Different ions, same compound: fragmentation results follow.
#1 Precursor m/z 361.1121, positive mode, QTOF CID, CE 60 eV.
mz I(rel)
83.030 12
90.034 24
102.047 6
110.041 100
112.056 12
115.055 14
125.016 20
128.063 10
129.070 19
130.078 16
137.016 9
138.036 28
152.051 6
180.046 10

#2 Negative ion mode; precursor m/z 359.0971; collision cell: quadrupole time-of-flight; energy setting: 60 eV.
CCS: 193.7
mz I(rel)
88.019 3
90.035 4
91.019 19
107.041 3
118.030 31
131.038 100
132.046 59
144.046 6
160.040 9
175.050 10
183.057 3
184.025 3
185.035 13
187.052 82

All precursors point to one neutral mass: 360.1048 from 361.1121 as [M+H]+, 360.1044 from 359.0971 as [M-H]-.
Suggest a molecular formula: C19H18ClFN2O2
Fragment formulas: from the [M+H]+ precursor, 138.036 C7H5FNO+; 130.078 C10H10+; 129.070 C10H9+; 115.055 C9H7+; 110.041 C6H5FN+
Putative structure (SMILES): CC(=O)Nc1cc(C(=O)NCC2(c3cccc(Cl)c3)CC2)ccc1F
Identify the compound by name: N-{[1-(3-chlorophenyl)cyclopropyl]methyl}-3-acetamido-4-fluorobenzamide
